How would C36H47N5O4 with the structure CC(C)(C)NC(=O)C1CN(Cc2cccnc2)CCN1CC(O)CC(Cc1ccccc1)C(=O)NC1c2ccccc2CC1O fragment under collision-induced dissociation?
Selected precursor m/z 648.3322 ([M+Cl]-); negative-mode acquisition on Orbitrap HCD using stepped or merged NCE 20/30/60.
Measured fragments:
92.050 14 C6H6N-
119.061 10 C7H7N2-
130.066 7 C9H8N-
155.118 7 C8H15N2O-
275.186 32 C15H23N4O-
463.270 67 C27H35N4O3-
584.361 8 C35H46N5O3-
594.344 8 C36H44N5O3-
612.354 100 C36H46N5O4-
648.330 57
